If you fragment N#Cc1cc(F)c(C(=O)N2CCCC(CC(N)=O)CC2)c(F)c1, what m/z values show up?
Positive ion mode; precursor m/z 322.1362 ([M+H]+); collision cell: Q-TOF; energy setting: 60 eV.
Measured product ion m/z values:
Intense, 30-100%:
166.010
Moderate, 5-30%:
138.016, 166.022, 88.019
Faint, 0-5%:
111.005
Collision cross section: 171.8
